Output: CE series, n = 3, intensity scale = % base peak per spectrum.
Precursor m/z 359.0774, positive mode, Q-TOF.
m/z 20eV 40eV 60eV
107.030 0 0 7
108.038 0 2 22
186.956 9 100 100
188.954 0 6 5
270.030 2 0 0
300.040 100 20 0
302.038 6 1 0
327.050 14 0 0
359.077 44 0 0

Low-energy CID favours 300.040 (C13H16BrFNO+), whereas high-energy CID favours 186.956 (C7H5BrF+).
Ion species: [M+H]+. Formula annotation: C15H20BrFN2O2. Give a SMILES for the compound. CNC(=O)C1(COC)CCCN1Cc1ccc(F)c(Br)c1.
